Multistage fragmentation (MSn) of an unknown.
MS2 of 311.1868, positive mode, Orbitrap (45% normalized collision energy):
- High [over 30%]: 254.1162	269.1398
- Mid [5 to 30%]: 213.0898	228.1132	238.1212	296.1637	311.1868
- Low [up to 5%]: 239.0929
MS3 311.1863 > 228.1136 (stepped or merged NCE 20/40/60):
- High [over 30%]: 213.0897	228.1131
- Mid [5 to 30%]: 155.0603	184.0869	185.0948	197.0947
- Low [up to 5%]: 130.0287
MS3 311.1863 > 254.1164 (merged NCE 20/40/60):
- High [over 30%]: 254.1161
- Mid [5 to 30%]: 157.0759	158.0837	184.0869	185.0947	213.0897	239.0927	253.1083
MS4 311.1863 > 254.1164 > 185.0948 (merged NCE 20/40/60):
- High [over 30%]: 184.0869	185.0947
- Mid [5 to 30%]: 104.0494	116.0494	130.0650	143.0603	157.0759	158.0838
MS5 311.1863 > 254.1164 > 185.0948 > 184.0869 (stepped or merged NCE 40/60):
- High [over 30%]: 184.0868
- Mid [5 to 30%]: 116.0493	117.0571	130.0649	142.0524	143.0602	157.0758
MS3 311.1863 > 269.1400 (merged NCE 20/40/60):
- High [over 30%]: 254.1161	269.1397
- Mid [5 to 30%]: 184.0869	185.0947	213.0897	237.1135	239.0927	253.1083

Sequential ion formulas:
C18H23N4O+ -(C4H9)-> C14H14N4O+ -(C3H3NO)-> C11H11N3+ -(H)-> C11H10N3+
C18H23N4O+ -(C3H6)-> C15H17N4O+
{"adduct": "[M+H]+", "formula": "C18H22N4O", "smiles": "COc1ccccc1-c1c(C)nn2c(NC(C)C)cc(C)nc12"}
